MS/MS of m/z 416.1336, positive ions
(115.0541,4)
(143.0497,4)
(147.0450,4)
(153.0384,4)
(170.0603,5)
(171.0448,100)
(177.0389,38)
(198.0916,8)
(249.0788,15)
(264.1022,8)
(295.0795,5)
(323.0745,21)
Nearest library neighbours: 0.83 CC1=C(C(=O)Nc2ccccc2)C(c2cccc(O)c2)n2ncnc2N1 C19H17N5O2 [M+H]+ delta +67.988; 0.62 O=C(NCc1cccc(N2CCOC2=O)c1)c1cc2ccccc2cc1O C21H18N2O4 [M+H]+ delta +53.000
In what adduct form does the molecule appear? [M+H]+
Formula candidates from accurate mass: C24H24Cl2FN (-1.6 ppm), C20H16F3N5O2 (+1.7 ppm), C12H26ClF4N5S2 (+2.2 ppm), C15H23ClN7O3P (-6.1 ppm), C14H27ClF4NO4P (-9.4 ppm); 171 CHNOPSFCl formulas within 10 ppm
Chemical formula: C20H16F3N5O2
Proposed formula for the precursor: C20H17F3N5O2+
In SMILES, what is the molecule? CC1=C(C(=O)Nc2ccccc2)C(c2cccc(O)c2)n2nc(C(F)(F)F)nc2N1
Identity: 7-(3-hydroxyphenyl)-5-methyl-N-phenyl-2-(trifluoromethyl)-4H,7H-[1,2,4]triazolo[1,5-a]pyrimidine-6-carboxamide
Instrument: Bruker timsTOF Pro 2
Which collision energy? 40 eV
CCS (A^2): 197.6
